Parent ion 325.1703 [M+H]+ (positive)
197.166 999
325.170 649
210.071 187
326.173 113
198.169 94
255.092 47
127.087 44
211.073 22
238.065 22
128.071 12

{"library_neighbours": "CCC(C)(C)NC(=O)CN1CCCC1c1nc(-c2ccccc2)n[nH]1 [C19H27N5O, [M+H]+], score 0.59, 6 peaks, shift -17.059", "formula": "C15H24N4O2S", "fragments": "255.092 C10H15N4O2S+, 210.071 C9H12N3OS+, 197.166 C11H21N2O+", "smiles": "CCC(C)(C)NC(=O)CN1CCCC1C(=O)Nc1nccs1", "name": "1-{[(2-methylbutan-2-yl)carbamoyl]methyl}-N-(1,3-thiazol-2-yl)pyrrolidine-2-carboxamide", "instrument": "Bruker timsTOF Pro 2", "collision_energy": "20 eV", "ccs": "180.0"}
